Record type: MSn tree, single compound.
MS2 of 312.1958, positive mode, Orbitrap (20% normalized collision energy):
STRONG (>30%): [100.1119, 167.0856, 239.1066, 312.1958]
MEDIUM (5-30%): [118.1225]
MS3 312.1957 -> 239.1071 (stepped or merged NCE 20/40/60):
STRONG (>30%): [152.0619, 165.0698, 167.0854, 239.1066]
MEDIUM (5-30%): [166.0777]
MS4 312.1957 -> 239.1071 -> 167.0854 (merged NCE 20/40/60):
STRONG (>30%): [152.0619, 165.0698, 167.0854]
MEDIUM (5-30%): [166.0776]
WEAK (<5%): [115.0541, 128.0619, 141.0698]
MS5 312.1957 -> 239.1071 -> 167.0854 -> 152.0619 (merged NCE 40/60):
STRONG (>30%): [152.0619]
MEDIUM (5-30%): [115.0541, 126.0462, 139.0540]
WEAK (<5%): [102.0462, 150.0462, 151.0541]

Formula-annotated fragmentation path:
C20H26NO2+ -(C4H11N)-> C16H15O2+ -(C3H4O2)-> C13H11+ -(CH3)-> C12H8+
- What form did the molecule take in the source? [M+H]+
- Elemental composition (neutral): C20H25NO2
- Class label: Benzenoids > Benzene and substituted derivatives > Diphenylmethanes
- What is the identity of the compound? adiphenine
- Output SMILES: CCN(CC)CCOC(=O)C(c1ccccc1)c1ccccc1
